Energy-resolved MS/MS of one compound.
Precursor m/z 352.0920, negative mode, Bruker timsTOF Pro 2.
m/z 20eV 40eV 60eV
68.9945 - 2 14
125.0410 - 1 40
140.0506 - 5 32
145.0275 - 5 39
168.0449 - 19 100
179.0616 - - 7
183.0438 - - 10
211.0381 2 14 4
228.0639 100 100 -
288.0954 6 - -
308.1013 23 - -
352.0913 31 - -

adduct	[M-H]-
fragments	308.1013 C15H13F3N3O-; 228.0639 C11H9F3NO-; 211.0381 C11H6F3O-; 183.0438 C10H6F3-; 145.0275 C7H4F3-; 140.0506 C10H6N-; 68.9945 CF3-
formula	C16H14F3N3O3
smiles	O=C(O)Cn1ccc(NC(=O)C2CC2c2ccccc2C(F)(F)F)n1
